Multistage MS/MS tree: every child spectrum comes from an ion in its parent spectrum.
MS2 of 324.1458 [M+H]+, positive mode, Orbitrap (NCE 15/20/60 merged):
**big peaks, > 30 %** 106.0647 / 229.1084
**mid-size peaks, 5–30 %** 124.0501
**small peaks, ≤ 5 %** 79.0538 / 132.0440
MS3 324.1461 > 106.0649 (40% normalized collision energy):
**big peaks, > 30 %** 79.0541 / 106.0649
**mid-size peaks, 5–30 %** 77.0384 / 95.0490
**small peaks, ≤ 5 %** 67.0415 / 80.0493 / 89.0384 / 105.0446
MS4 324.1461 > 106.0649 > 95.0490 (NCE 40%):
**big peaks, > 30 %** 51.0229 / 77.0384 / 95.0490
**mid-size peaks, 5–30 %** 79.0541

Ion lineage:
C17H18N5O2+ -(C10H10N4O2)-> C7H8N+
FORMULA	C17H17N5O2
SMILES	Cc1cn[nH]c1NC(=O)Nc1ccc(Cn2ccccc2=O)cc1
